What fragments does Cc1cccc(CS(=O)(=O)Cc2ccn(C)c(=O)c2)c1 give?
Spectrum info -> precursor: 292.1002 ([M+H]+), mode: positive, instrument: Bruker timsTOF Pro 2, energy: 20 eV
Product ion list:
- intense: 123.068; 292.101
- moderate: 105.070; 228.139
Collision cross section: 168.8
